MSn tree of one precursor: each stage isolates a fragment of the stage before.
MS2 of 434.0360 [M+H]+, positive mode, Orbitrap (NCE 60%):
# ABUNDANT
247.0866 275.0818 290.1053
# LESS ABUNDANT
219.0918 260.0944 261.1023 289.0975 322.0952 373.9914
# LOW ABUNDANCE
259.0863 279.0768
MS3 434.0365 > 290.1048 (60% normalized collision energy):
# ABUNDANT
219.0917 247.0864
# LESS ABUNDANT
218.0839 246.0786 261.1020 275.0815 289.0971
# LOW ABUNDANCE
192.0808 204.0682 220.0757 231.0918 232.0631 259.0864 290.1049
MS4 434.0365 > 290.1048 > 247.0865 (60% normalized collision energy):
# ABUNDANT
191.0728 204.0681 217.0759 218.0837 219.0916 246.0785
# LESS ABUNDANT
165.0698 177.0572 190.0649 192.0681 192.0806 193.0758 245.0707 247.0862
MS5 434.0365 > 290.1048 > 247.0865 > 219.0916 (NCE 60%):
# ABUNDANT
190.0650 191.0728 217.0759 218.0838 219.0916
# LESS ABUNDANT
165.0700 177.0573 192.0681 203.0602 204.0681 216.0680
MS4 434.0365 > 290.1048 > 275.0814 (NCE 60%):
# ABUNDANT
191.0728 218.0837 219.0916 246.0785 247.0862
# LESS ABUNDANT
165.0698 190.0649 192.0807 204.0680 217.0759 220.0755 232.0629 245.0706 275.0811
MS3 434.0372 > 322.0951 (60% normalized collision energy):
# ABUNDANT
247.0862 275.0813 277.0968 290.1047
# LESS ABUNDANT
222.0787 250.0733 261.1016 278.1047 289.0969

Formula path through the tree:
C18H17IN3O2+ -(H3IN)-> C18H14N2O2+ -(C2H3O)-> C16H11N2O+ -(CO)-> C15H11N2+
C18H17IN3O2+ -(H3IN)-> C18H14N2O2+ -(CH3)-> C17H11N2O2+
Formula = C18H16IN3O2
Smiles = COc1cccc(Nc2c(C(N)=O)cnc3c(C)cc(I)cc23)c1
